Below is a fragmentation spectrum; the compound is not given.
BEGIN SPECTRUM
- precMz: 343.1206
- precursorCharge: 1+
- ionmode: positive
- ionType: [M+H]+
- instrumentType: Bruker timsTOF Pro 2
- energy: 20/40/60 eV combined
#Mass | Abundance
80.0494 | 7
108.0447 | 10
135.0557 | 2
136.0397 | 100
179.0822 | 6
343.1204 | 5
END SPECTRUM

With [M+H]+ as the ion type, we get M = 343.1206 - 1.0073 = 342.1133.
Of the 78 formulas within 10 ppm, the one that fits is C17H15FN4O3 (+1.5 ppm, RDBE 12).
Observed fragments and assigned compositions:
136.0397 C7H6NO2+, loss of C10H10FN3O
108.0447 C6H6NO+, loss of C11H10FN3O2
80.0494 C5H6N+, loss of C12H10FN3O3
Taken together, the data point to c1cc(C)[nH]c(=O)c1C(=O)NC(C)c1nc(-c2cccc(F)c2)no1 (C17H15FN4O3).
